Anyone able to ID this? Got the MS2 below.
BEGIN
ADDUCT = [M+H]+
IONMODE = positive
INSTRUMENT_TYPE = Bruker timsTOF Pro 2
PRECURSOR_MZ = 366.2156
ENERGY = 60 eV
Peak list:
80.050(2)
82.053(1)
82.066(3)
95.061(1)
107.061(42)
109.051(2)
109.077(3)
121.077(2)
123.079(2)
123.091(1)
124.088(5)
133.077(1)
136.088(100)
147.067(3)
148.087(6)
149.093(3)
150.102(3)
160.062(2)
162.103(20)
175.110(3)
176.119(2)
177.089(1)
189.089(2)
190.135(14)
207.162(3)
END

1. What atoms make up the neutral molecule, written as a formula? C18H23N9
2. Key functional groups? aniline nitrogen; piperidine; pyrazole; pyrimidine
3. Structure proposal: C1CN(c2cc(C)nc(C)n2)CCC1Nc1cc(-n2cccn2)nc(N)n1
